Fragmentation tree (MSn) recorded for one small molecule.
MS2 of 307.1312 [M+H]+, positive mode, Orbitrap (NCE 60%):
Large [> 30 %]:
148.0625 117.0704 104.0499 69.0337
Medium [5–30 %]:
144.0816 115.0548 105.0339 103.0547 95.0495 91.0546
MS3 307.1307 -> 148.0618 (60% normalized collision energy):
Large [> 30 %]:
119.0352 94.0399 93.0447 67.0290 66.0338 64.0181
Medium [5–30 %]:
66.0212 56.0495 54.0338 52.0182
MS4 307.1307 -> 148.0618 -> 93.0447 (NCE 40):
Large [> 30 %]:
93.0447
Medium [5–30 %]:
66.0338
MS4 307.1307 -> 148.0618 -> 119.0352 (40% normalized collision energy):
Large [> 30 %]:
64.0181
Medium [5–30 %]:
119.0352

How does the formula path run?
C16H15N6O+ -(C10H9NO)-> C6H6N5+ -(CHN3)-> C5H5N2+
C16H15N6O+ -(C10H9NO)-> C6H6N5+ -(CH3N)-> C5H3N4+
Q: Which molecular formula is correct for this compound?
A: C16H14N6O
Q: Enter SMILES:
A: c1ccc(-c2nc(CCNc3ncnc4[nH]ncc34)co2)cc1
